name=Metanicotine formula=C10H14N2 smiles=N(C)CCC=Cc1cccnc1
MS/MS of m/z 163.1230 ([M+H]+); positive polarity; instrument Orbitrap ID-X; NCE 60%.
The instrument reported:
DOMINANT (30-100%) at m/z 117.0572 [C8H7N+]	130.0650 [C9H8N+].
INTERMEDIATE (5-30%) at m/z 44.0494 [C2H6N+]	92.0493	103.0541 [C8H7+]	106.0650 [C7H8N+]	118.0650 [C8H8N+]	120.0807 [C8H10N+].
